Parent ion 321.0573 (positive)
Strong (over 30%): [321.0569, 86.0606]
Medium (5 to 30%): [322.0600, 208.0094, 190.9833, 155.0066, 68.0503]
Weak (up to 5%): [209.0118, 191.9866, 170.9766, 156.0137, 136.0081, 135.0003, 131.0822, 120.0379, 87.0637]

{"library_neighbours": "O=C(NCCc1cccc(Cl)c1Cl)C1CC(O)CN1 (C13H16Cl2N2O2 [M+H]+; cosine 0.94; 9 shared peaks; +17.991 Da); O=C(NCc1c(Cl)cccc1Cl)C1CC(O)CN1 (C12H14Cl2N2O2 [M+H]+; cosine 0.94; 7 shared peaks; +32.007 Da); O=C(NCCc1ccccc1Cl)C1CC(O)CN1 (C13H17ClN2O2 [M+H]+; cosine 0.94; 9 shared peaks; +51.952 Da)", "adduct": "[M+H]+", "neutral_mass": "320.0495", "candidate_formulas": "C13H15Cl2FN2O2 (+1.8 ppm), C8H17FN2O6S2 (-3.7 ppm), C11H19ClF2O2S2 (+5.4 ppm), C10H17N4O2PS2 (-9.5 ppm); 94 CHNOPSFCl formulas within 10 ppm", "formula": "C13H15Cl2FN2O2", "fragments": "208.0094 C8H9Cl2FN+; 190.9833 C8H6Cl2F+; 155.0066 C8H5ClF+; 120.0379 C8H5F+; 86.0606 C4H8NO+; 68.0503 C4H6N+", "smiles": "CC(NC(=O)C1CC(O)CN1)c1c(Cl)ccc(F)c1Cl", "instrument": "Bruker timsTOF Pro 2", "collision_energy": "20/40/60 eV combined", "ccs": "170.8"}
